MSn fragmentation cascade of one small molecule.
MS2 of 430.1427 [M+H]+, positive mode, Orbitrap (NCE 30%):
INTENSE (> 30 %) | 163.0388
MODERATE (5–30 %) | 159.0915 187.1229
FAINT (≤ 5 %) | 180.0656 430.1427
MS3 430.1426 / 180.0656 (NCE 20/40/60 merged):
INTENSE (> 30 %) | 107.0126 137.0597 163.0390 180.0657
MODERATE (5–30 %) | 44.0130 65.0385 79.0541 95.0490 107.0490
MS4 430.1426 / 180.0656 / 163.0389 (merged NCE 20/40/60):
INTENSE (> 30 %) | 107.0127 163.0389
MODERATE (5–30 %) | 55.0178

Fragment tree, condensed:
C21H24N3O5S+, minus C12H14N2O2S gives C9H10NO3+, minus H3N gives C9H7O3+
- MolecularFormula: C21H23N3O5S
- SMILES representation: CN1c2ccccc2N(C2CCN(C(=O)c3cccc4c3OCCO4)CC2)S1(=O)=O
